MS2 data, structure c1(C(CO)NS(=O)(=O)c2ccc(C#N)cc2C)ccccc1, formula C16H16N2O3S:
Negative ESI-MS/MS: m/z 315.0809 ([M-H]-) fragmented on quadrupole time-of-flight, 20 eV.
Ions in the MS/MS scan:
{"mz": [116.050, 132.046, 180.012, 221.108, 315.082],
 "ab": [128, 141, 999, 54, 487],
 "ann": ["C8H6N-", "", "C8H6NO2S-", "", "C16H15N2O3S-"]}
CCS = 166.4
